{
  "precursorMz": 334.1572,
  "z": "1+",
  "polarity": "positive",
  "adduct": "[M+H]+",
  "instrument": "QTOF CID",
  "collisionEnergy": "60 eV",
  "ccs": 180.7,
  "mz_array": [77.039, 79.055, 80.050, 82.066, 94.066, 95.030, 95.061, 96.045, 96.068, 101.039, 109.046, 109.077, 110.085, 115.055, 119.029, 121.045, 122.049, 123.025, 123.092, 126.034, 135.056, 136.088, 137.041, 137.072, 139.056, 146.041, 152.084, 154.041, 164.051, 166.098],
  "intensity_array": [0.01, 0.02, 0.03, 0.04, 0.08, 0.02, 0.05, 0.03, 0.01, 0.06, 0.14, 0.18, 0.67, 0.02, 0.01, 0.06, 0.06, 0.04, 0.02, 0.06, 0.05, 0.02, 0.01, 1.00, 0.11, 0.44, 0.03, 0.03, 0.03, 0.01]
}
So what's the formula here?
C17H20FN3O3
Structure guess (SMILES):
COC(=O)C(CNC(=O)c1c(C)nn(C)c1C)c1ccc(F)cc1
